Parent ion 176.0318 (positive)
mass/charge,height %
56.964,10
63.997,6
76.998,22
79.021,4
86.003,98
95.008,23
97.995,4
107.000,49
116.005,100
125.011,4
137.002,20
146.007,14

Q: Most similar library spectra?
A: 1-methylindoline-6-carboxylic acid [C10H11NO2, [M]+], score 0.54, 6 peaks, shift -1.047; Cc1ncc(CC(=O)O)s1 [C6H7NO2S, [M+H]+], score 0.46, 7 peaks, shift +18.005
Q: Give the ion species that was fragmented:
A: [M+Na]+
Q: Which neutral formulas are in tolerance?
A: C7H7NO3 (-0.1 ppm), C5H9F2NS (+1.3 ppm)
Q: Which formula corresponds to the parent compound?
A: C7H7NO3
Q: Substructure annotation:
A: ester, methoxy, pyridine
Q: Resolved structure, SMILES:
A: COC(=O)c1ccc(O)cn1
Q: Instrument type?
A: Orbitrap ID-X
Q: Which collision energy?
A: NCE 15/20/60 merged
